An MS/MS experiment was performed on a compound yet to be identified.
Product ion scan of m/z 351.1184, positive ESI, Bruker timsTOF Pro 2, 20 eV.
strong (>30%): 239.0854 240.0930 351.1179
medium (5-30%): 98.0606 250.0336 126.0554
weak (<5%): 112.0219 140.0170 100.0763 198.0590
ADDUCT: [M+H]+
FORMULA: C17H19FN2O3S
GROUPS: amide, benzene ring, morpholine, thiazole, aryl fluoride
SMILES: Cc1nc(COc2ccc(F)cc2)sc1C(=O)N1CCOC(C)C1
